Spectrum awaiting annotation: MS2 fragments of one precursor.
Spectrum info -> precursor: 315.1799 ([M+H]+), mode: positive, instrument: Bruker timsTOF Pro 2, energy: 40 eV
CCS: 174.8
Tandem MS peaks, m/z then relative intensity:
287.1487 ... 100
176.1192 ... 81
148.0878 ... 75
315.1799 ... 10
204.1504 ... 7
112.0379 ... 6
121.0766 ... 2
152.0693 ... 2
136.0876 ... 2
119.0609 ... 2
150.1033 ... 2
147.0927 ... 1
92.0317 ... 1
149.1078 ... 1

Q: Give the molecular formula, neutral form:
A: C15H21F3N4
Q: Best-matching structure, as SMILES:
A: c1(C2CCC2)nc(C)cc(NCC2CN(CC(F)(F)F)C2)n1
